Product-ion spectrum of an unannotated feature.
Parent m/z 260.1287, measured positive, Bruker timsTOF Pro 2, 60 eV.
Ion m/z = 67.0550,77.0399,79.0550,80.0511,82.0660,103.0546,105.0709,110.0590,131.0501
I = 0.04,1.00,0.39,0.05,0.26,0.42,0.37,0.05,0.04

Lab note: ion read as [M+H-CH3OH]+, so M = 260.1287 + 31.0189 = 291.1476 Da.
The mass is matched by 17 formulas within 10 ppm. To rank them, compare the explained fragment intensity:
C14H18FN5O -6.5 ppm, 100%
C9H18FN7O3 +7.3 ppm, 100%
C16H21NO4 +2.0 ppm, 98%
Tied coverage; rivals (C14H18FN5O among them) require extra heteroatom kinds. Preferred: C16H21NO4, +2.0 ppm, RDBE 7.
Identify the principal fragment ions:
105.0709 C8H9+, loss of C7H9NO3
103.0546 C8H7+, loss of C7H11NO3
82.0660 C5H8N+, loss of C10H10O3
79.0550 C6H7+, loss of C9H11NO3
77.0399 C6H5+, loss of C9H13NO3; phenyl
Suggested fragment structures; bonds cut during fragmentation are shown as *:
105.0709 *Cc1cccc(C*)c1
103.0546 *Cc1cccc(C*)c1
82.0660 *CC1CCCN1*
79.0550 *c1cccc(*)c1
Identification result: 2-(1-{2-[3-(methoxymethyl)phenyl]acetyl}pyrrolidin-2-yl)acetic acid (C16H21NO4) with SMILES C1(CC(=O)O)CCCN1C(=O)Cc1cccc(COC)c1.
